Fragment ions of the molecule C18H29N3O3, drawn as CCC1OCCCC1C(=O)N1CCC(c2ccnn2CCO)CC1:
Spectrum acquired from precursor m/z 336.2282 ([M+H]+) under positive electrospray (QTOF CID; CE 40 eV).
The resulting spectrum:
336.230 11 C18H30N3O3+
318.218 27 C18H28N3O2+
236.177 7 C13H22N3O+
222.124 100 C11H16N3O2+
204.114 13 C11H14N3O+
196.145 91 C10H18N3O+
179.118 11 C10H15N2O+
165.067 7
135.093 16 C8H11N2+
113.097 7 C7H13O+
95.086 35 C7H11+
84.082 7 C5H10N+
Ion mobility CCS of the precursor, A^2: 184.4
